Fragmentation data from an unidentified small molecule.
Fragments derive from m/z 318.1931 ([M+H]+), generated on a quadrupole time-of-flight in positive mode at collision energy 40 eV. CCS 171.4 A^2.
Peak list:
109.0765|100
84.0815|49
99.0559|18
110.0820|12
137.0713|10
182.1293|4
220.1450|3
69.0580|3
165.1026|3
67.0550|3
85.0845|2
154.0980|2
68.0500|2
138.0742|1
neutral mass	317.1852
precursor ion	C16H24N5O2+
fragments	182.1293 C9H16N3O+, 137.0713 C7H9N2O+, 109.0765 C6H9N2+, 99.0559 C4H7N2O+, 84.0815 C5H10N+
formula	C16H23N5O2
name	2-(3,5-dimethyl-1H-pyrazol-4-yl)-N-[(1S,2R)-2-[(1-methyl-1H-pyrazol-4-yl)oxy]cyclopentyl]acetamide
smiles	n1(C)cc(OC2CCCC2NC(=O)Cc2c(C)n[nH]c2C)cn1
